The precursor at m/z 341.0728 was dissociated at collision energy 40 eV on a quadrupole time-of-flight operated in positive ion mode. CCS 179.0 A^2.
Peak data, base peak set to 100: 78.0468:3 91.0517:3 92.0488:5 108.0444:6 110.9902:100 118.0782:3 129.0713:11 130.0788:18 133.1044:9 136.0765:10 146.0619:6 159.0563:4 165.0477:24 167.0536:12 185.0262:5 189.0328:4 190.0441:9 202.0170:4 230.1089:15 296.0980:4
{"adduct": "[M+H]+", "formula": "C15H17ClN2O3S", "smiles": "Cc1conc1CS(=O)(=O)N1CCCC1c1ccc(Cl)cc1"}
